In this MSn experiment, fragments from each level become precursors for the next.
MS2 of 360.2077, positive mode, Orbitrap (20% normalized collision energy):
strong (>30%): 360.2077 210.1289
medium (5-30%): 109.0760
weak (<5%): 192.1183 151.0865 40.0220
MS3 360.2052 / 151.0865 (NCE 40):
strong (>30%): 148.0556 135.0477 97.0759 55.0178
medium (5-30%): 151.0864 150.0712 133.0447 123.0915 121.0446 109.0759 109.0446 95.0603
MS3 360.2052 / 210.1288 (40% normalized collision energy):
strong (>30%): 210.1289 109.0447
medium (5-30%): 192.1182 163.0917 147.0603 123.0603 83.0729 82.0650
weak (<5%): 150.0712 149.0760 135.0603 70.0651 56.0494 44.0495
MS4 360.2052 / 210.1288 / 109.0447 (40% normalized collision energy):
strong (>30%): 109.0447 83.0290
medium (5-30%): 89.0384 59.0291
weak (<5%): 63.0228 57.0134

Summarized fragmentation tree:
C20H27FN3O2+, minus C12H16FNO gives C8H11N2O+
C20H27FN3O2+, minus C8H10N2O gives C12H17FNO+, minus C5H11NO gives C7H6F+
{"adduct": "[M+H]+", "formula": "C20H26FN3O2", "smiles": "Cc1n[nH]c(C)c1CCC(=O)N1CCC(CO)(Cc2ccc(F)cc2)C1"}
